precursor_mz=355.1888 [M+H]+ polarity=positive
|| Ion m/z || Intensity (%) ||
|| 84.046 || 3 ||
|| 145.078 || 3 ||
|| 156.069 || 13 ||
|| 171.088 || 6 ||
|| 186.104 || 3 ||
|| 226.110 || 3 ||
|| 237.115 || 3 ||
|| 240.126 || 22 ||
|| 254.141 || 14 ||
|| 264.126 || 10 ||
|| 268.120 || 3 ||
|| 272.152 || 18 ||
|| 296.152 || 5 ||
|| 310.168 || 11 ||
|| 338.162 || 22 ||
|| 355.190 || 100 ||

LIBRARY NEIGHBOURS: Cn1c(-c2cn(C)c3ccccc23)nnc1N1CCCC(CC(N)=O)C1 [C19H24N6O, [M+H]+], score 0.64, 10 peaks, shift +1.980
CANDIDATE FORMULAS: C18H22N6O2 (+3.1 ppm), C15H26N6O2S (-6.4 ppm), C12H27ClN6O4 (+9.3 ppm); 50 CHNOPSFCl formulas within 10 ppm
FORMULA: C18H22N6O2
NEUTRAL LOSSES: H3N (ammonia) to 338.162, CH3NO (formamide (or NH3 + CO)) to 310.168
SMILES: Cn1c(-c2cn(C)c3ccccc23)nnc1N1CCOC(CC(N)=O)C1
INSTRUMENT: Bruker timsTOF Pro 2
COLLISION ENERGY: 20/40/60 eV combined
CCS: 186.6
